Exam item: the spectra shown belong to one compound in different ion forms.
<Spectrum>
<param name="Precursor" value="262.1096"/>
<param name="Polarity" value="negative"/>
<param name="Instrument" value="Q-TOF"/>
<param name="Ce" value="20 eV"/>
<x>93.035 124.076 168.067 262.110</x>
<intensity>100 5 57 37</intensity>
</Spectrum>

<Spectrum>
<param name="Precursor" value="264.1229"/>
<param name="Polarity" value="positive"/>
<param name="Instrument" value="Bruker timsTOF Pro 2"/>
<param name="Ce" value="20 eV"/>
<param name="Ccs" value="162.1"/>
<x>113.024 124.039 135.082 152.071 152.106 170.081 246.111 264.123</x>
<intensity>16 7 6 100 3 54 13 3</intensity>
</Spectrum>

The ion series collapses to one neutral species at 263.1169 from 262.1096 as [M-H]-; 263.1156 from 264.1229 as [M+H]+.
formula	C14H17NO4
fragments	from the [M+H]+ precursor, 246.111 C14H16NO3+; 170.081 C8H12NO3+; 152.071 C8H10NO2+; 124.039 C6H6NO2+; 113.024 C5H5O3+
smiles	CC(CNC(=O)C1CC1C(=O)O)Oc1ccccc1
